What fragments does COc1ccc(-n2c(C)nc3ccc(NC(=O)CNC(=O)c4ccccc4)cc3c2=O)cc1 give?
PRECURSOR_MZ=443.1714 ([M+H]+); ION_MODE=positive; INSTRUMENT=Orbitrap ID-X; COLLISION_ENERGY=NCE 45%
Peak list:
strong: 105.0330 [C7H5O+]	282.1238 [C16H16N3O2+] | medium: 133.0755 [C8H9N2+]	134.0596 [C8H8NO+]	294.1241	386.1506 | weak: 95.0486 [C6H7O+]	148.0753	282.1604	308.1031 [C17H14N3O3+]	397.1642 [C24H21N4O2+]	443.1711 [C25H23N4O4+]
